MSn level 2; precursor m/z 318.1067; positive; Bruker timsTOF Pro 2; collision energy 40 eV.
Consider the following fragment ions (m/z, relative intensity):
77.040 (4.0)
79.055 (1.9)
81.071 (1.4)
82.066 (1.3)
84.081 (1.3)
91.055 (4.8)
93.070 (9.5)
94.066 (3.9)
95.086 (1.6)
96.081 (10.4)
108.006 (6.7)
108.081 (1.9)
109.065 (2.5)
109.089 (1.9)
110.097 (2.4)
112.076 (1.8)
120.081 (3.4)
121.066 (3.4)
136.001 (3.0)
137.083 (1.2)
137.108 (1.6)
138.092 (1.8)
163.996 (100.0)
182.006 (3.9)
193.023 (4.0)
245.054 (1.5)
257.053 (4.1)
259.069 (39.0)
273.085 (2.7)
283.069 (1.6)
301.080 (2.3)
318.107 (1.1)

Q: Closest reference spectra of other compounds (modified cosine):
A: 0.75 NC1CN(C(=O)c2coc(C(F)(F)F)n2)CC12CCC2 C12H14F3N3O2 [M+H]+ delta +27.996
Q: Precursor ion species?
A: [M+H]+
Q: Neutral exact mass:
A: 317.0987
Q: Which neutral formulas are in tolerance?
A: C8H18ClF2N7S (-2.1 ppm), C13H14F3N3O3 (+2.2 ppm), C10H16ClN7O3 (-2.8 ppm), C10H21ClFN3O3S (+5.7 ppm); 53 CHNOPSFCl formulas within 10 ppm
Q: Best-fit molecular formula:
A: C13H14F3N3O3
Q: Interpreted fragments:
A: 259.069 C11H10F3N2O2+, 257.053 C11H8F3N2O2+, 193.023 C6H4F3N2O2+, 163.996 C5HF3NO2+, 108.006 C3HF3N+, 96.081 C6H10N+, 93.070 C7H9+, 91.055 C7H7+
Q: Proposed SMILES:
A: FC(F)(F)c1nc(C(=O)N2CCC3NC(=O)CCC3C2)co1
